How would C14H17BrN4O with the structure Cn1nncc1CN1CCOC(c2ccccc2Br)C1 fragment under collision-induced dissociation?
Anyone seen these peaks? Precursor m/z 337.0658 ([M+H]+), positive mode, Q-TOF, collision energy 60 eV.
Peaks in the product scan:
**above 30% of base peak** 130.066 [C9H8N+]	144.081 [C10H10N+]	168.965 [C7H6Br+]
**5-30%** 104.063 [C8H8+]	103.055 [C8H7+]	117.071 [C9H9+]	116.063 [C9H8+]	90.047 [C7H6+]	128.062 [C10H8+]	102.047 [C8H6+]	117.058	115.054 [C9H7+]	84.057 [C3H6N3+]
**below 5%** 143.074 [C10H9N+]	224.006 [C10H11BrN+]	92.060
